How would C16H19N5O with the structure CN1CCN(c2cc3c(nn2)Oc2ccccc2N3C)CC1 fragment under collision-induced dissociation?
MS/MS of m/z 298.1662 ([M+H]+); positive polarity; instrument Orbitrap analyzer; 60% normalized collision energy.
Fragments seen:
{267.125/5 C15H15N4O+|252.101/20 C14H12N4O+|241.109/27 C13H13N4O+|227.094/5 C12H11N4O+|226.086/100 C12H10N4O+|108.068/5|107.060/2|84.080/13 C5H10N+|58.065/6 C3H8N+|42.034/8 C2H4N+}
